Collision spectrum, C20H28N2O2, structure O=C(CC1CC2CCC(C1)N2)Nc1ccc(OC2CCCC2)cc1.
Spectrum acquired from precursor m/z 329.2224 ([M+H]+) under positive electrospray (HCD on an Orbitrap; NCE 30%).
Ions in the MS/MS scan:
#mz	rel_int
109.101	15
152.107	100
312.195	17
329.220	25
